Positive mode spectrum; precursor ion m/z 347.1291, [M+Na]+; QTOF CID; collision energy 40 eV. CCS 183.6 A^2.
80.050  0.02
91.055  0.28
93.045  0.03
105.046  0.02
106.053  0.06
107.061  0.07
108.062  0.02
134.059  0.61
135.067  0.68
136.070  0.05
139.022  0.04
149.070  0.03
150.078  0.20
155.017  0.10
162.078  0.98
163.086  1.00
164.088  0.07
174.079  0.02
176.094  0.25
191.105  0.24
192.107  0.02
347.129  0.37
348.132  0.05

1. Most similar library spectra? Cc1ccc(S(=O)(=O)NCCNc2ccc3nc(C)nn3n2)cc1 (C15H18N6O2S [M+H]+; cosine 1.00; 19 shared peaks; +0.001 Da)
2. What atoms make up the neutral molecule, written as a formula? C18H17FN4O
3. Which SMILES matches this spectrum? Cc1ccc(C#N)c(N2CCN(Cc3cccc(F)c3)C(=O)C2)n1
4. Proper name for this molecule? 2-{4-[(3-fluorophenyl)methyl]-3-oxopiperazin-1-yl}-6-methylpyridine-3-carbonitrile
